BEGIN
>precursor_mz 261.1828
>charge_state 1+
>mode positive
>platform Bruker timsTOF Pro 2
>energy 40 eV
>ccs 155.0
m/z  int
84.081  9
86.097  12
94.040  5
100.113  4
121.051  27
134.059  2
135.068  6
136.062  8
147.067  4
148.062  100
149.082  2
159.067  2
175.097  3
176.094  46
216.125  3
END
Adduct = [M+H]+
Formula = C13H20N6
Smiles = c1cn2cnnc2c(N2CCCN(CC)CC2C)n1
Name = 4-ethyl-2-methyl-1-{[1,2,4]triazolo[4,3-a]pyrazin-8-yl}-1,4-diazepane
